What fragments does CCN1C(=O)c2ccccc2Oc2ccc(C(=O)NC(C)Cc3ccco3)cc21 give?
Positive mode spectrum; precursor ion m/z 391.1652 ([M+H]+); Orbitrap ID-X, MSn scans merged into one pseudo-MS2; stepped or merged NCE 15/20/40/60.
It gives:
41.0386 : 13 (C3H5+);
53.0385 : 16 (C4H5+);
79.0541 : 30 (C6H7+);
81.0697 : 76 (C6H9+);
109.0646 : 100 (C7H9O+);
195.0678 : 14 (C13H9NO+);
210.0551 : 12 (C13H8NO2+);
210.0914 : 14 (C14H12NO+);
240.1019 : 13 (C15H14NO2+);
266.0813 : 89 (C16H12NO3+);
283.1079 : 46 (C16H15N2O3+);
391.1649 : 22 (C23H23N2O4+)
